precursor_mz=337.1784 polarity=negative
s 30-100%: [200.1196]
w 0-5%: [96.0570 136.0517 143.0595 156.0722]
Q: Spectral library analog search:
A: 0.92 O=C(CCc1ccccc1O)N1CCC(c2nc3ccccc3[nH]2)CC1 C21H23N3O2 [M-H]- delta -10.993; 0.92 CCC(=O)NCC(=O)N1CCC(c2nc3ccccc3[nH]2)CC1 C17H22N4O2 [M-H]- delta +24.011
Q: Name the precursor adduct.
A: [M-H]-
Q: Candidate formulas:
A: C18H22N6O (+0.5 ppm), C16H31ClO5 (-1.0 ppm), C14H27FN2O6 (+1.1 ppm); 35 CHNOPSFCl formulas within 10 ppm
Q: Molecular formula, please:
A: C18H22N6O
Q: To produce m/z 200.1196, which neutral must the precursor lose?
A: C6H7N3O
Q: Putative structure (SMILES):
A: Cc1n[nH]c(C)c1NC(=O)N1CCC(c2c[nH]c3ncccc23)CC1
Q: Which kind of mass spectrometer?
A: Bruker timsTOF Pro 2
Q: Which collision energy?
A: 40 eV
Q: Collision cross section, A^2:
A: 187.1
